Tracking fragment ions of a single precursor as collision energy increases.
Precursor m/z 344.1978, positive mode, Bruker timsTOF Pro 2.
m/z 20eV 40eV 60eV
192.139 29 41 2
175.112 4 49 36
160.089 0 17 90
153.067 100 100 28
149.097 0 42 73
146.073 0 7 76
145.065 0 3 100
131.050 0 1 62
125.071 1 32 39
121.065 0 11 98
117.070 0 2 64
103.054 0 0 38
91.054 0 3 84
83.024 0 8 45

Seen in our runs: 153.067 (C7H9N2O2+) tops the low-energy scan, 145.065 (C10H9O+) tops the high-energy scan.
{"adduct": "[M+H]+", "fragments": "192.139 C12H18NO+; 175.112 C12H15O+; 160.089 C9H10N3+; 153.067 C7H9N2O2+; 149.097 C10H13O+; 146.073 C8H8N3+; 145.065 C10H9O+; 131.050 C9H7O+", "formula": "C19H25N3O3", "smiles": "COc1ccc2c(c1)CC(C)N(C(=O)CCCc1nc(C)no1)C2C"}
